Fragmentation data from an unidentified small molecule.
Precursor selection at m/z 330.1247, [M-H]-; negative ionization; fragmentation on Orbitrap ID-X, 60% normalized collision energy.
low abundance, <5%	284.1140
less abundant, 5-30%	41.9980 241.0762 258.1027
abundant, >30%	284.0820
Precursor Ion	C20H16N3O2-
Formula	C20H17N3O2
Groups	carbamate; benzene ring; pyridine; indole
Smiles	CCOC(=O)Nc1cccc(-c2nccc3c2[nH]c2ccccc23)c1
